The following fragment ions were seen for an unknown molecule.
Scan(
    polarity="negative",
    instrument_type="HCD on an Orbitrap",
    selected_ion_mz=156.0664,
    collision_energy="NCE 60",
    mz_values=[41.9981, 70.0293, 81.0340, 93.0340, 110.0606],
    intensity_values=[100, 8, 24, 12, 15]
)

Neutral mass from [M-H]-: 156.0664 + 1.0073 = 157.0737 Da.
The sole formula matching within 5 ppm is C7H11NO3, at -1.4 ppm with RDBE 3.
MS2 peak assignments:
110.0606 C6H8NO-, loss of formic acid (or H2O + CO) (CH2O2)
93.0340 C6H5O-, loss of CH5NO2
81.0340 C5H5O-, loss of C2H5NO2
70.0293 C3H4NO-, loss of C4H6O2
41.9981 CNO-, loss of C6H10O2; cyanate
Fragment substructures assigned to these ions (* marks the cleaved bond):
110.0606 *CC1CCC(=O)NC1
Assigned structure OC(=O)CC1CCC(=O)NC1; molecular formula C7H11NO3.
